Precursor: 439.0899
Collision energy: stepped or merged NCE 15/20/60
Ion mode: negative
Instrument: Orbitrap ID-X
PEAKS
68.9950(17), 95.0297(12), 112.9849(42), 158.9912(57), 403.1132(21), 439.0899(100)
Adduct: [M+Cl]-
Formula: C20H21FN2O4S
Fragments: 403.1132 C20H20FN2O4S-; 95.0297 C6H4F-
Groups: amide; sulfone; methoxy; benzene ring; indole; aryl fluoride
Smiles: COCCCNC(=O)Cn1cc(S(=O)(=O)c2ccc(F)cc2)c2ccccc21
